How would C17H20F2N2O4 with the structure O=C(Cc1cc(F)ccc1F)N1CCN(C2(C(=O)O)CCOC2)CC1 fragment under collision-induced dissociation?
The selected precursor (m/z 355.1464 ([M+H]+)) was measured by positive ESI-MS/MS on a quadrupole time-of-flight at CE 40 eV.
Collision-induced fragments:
MZ	INTENSITY (%)	Annotation
84.0684	12	C4H8N2+
85.0758	6	C4H9N2+
87.0917	12	C4H11N2+
111.0919	5	C6H11N2+
112.0761	7	C6H10NO+
127.0355	79	C7H5F2+
127.0868	7	C6H11N2O+
154.1104	6	C8H14N2O+
155.1183	100	C8H15N2O+
158.0814	11	C7H12NO3+
198.0731	7	C10H10F2NO+
201.1236	27	C9H17N2O3+
224.0891	30	C12H12F2NO+
266.0985	6	C14H14F2NO2+
281.1092	4	C14H15F2N2O2+
309.1409	30	C16H19F2N2O2+
